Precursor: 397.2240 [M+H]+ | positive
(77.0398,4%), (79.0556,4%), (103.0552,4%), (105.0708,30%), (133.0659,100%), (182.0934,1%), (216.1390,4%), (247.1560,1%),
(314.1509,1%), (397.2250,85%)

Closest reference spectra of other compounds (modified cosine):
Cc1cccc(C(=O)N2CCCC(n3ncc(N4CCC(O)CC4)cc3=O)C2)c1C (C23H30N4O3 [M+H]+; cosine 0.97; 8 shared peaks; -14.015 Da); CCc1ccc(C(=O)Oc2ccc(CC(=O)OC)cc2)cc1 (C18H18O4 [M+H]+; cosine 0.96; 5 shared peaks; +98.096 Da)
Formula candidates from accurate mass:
C22H28N4O3 (+1.5 ppm), C16H29N8O2P (+4.1 ppm), C12H26F6N8 (-4.4 ppm), C18H34ClFN2O4 (-6.0 ppm), C17H26F2N8O (-7.7 ppm); 62 CHNOPSFCl formulas within 10 ppm
Formula:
C22H28N4O3
Annotate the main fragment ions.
216.1390 C14H18NO+, 133.0659 C9H9O+, 105.0708 C8H9+, 103.0552 C8H7+, 77.0398 C6H5+
Annotation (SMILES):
Cc1ccc(C(=O)N2CCCC(n3ncc(N4CCOCC4)cc3=O)C2)c(C)c1
What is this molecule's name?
2-[1-(2,4-dimethylbenzoyl)piperidin-3-yl]-5-(morpholin-4-yl)-2,3-dihydropyridazin-3-one
Instrument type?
Bruker timsTOF Pro 2
CE:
stepped 20/40/60 eV
Collision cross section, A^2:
200.5
